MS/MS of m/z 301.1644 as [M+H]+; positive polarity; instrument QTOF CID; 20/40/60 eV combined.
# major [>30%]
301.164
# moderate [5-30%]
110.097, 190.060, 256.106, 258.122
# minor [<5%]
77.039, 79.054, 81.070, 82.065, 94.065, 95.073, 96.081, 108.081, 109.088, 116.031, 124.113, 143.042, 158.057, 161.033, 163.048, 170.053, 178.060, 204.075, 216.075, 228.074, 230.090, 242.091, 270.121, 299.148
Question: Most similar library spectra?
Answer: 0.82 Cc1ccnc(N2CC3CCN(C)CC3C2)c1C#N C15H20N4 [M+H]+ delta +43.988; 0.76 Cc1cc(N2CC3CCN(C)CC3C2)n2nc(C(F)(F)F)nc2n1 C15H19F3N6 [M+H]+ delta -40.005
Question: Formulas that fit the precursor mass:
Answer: C10H25ClN4O4 (+2.3 ppm), C8H24N6O4S (-2.8 ppm), C9H25N4O5P (+2.9 ppm), C14H19F3N4 (+3.1 ppm), C11H20N6O4 (+8.4 ppm); 27 CHNOPSFCl formulas within 10 ppm
Question: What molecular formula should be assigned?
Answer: C14H19F3N4
Question: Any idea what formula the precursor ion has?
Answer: C14H20F3N4+
Question: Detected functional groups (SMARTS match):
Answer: tertiary amine, piperidine, pyrrolidine, pyrimidine, trifluoromethyl
Question: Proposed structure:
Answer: Cc1cc(C(F)(F)F)nc(N2CC3CCN(C)CC3C2)n1
Question: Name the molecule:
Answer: rac-2-[(3aR,7aR)-5-methyl-octahydro-1H-pyrrolo[3,4-c]pyridin-2-yl]-4-methyl-6-(trifluoromethyl)pyrimidine
